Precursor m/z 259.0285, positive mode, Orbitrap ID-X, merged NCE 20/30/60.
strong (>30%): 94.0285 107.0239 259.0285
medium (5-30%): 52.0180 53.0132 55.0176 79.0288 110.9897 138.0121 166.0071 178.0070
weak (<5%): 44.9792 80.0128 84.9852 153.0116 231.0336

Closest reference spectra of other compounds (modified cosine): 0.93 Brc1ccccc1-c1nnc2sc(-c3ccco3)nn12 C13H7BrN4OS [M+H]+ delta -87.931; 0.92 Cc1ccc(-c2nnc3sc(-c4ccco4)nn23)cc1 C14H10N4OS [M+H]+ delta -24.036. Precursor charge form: [M+H]+. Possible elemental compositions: C11H6N4O2S (+0.3 ppm), C7H11FO7S (+1.1 ppm), C11H3F5N2 (-1.6 ppm), C7H9ClF2N2O4 (-2.6 ppm), C6H9F3N4S2 (-3.3 ppm); 16 CHNOPSFCl formulas within 5 ppm. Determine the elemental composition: C11H6N4O2S. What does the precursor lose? CO (carbon monoxide) to 231.0336. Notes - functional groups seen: furan. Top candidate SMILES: c1coc(-c2nn3c(-c4ccco4)nnc3s2)c1.
